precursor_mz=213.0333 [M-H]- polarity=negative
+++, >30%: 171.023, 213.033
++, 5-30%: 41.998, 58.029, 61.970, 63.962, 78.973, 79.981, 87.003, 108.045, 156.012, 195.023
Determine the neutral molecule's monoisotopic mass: 214.0412. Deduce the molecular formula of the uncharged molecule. C8H10N2O3S. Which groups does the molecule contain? amide; aniline nitrogen; sulfonamide; benzene ring. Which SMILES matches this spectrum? CC(=O)NS(=O)(=O)c1ccc(N)cc1. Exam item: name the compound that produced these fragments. sulfacetamide. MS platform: Orbitrap ID-X, MSn scans merged into one pseudo-MS2. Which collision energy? merged NCE 20/30/40/45/60.
